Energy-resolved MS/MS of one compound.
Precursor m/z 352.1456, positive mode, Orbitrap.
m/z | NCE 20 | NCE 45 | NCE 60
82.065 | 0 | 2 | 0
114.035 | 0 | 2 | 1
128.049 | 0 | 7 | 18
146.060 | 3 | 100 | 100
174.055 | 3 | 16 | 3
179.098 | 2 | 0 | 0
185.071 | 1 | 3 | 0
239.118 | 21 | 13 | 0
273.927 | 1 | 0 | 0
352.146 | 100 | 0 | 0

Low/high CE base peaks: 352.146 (C20H19FN3O2+) / 146.060 (C9H8NO+).
Q: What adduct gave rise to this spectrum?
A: [M+H]+
Q: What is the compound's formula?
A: C20H18FN3O2
Q: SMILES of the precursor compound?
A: O=C(c1ccc2ccccc2n1)N1CCC(COc2ccc(F)cn2)C1
